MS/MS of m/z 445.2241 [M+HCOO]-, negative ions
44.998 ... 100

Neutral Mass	400.2250
Candidate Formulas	C15H34FN4O5P (+2.0 ppm), C24H32O5 (+2.3 ppm), C12H33ClN10OS (+2.7 ppm); 35 CHNOPSFCl formulas within 5 ppm
Formula	C24H32O5
Class	Phenylpropanoids and polyketides / Coumarins and derivatives
Np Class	Shikimates and Phenylpropanoids > Coumarins
Groups	alcohol, benzene ring
Smiles	CC1(O)CCC2C(C)(C)C(O)CCC2(C)C1COc1ccc2ccc(=O)oc2c1
Name	7-[(2,6-dihydroxy-2,5,5,8a-tetramethyl-3,4,4a,6,7,8-hexahydro-1H-naphthalen-1-yl)methoxy]chromen-2-one
Reported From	Ferula assa-foetida, Ferula sinaica and 10 more
Instrument	Orbitrap ID-X
Collision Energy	NCE 20
